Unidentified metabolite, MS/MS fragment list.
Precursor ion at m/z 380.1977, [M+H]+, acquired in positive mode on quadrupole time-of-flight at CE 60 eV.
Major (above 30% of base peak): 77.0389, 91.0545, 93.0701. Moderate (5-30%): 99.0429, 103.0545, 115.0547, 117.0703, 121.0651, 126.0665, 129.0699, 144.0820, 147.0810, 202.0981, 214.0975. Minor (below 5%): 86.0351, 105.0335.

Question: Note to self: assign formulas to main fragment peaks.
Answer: 214.0975 C12H12N3O+, 202.0981 C11H12N3O+, 129.0699 C10H9+, 121.0651 C8H9O+, 117.0703 C9H9+, 93.0701 C7H9+, 91.0545 C7H7+, 77.0389 C6H5+
Question: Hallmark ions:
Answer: 91.0545 = benzyl/tropylium; 77.0389 = phenyl
Question: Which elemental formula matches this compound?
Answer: C22H25N3O3
Question: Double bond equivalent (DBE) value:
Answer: 12
Question: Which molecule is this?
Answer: 4-ethyl-1-{[4-(hydroxymethyl)phenyl]methyl}-3-[(2S,3S)-3-phenyloxolan-2-yl]-4,5-dihydro-1H-1,2,4-triazol-5-one
Question: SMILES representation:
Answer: C(C)n1c(C2OCCC2c2ccccc2)nn(Cc2ccc(CO)cc2)c1=O
